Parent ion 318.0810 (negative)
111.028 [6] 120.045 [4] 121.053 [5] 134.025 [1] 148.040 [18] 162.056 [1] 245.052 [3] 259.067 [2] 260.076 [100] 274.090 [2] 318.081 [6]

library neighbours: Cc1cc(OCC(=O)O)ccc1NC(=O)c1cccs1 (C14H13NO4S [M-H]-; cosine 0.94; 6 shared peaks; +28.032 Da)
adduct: [M-H]-
formula: C16H17NO4S
smiles: OC(=O)COc1ccc(NC(=O)c2sc(C)cc2C)c(C)c1
instrument: Bruker timsTOF Pro 2
collision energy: stepped 20/40/60 eV
ccs: 175.7
